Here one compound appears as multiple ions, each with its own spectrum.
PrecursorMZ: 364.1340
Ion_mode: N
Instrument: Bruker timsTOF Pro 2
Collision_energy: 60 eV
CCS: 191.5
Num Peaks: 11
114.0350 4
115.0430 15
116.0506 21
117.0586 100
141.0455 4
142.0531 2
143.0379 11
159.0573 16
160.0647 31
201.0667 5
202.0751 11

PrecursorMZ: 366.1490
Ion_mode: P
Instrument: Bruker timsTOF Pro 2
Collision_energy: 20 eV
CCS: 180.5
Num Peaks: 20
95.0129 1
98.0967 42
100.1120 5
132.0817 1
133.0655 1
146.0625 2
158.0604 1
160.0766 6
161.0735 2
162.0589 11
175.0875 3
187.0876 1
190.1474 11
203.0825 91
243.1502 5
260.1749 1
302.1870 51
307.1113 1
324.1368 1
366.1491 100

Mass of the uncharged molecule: 365.1413 from 364.1340 as [M-H]-, 365.1417 from 366.1490 as [M+H]+.
Q: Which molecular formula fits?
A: C17H23N3O4S
Q: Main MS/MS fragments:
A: from the [M-H]- precursor, 160.0647 C9H8N2O-; 159.0573 C9H7N2O-; 117.0586 C8H7N-; 116.0506 C8H6N-; 115.0430 C8H5N-
Q: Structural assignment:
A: c1cc(NS(=O)(=O)N2CCC(C)CC2)ccc1C1CC(=O)NC(=O)C1
